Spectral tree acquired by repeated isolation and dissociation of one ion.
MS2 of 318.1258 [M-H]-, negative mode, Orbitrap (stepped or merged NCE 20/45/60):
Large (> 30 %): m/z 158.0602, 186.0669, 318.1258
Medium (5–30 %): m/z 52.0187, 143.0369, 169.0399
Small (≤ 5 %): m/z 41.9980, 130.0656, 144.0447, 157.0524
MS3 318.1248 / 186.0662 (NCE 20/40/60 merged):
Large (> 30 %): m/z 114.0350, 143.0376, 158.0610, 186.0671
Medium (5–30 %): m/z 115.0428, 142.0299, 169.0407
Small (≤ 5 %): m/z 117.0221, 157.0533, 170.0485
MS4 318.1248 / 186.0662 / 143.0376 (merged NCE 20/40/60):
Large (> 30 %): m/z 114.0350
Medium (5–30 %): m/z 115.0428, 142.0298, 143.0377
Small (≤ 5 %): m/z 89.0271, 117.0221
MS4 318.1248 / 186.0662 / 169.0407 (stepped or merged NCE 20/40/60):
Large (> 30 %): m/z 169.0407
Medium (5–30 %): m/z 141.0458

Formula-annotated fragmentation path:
C19H16N3O2-, minus C9H8O gives C10H8N3O-, minus CH3N2 gives C9H5NO-
C19H16N3O2-, minus C9H8O gives C10H8N3O-, minus H3N gives C10H5N2O-
FORMULA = C19H17N3O2
SMILES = O=C(CCc1ccccc1)NN=Cc1ccc2cccc(O)c2n1
